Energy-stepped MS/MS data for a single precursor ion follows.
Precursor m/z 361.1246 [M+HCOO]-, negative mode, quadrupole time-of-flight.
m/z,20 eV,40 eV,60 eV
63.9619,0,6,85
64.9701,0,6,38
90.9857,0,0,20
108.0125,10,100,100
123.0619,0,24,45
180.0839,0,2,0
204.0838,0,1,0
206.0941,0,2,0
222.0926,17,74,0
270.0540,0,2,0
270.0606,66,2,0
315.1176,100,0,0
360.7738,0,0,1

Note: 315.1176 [C14H20FN2O3S-] is the top peak at low CE, replaced by 108.0125 [C2H6NO2S-] once the energy is high.
{"fragments": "315.1176 C14H20FN2O3S-, 270.0606 C12H13FNO3S-, 123.0619 C8H8F-, 108.0125 C2H6NO2S-, 90.9857 C2H3O2S-, 64.9701 HO2S-, 63.9619 O2S-", "formula": "C14H21FN2O3S", "smiles": "Cc1cc(CCNC(=O)CCS(=O)(=O)N(C)C)ccc1F"}
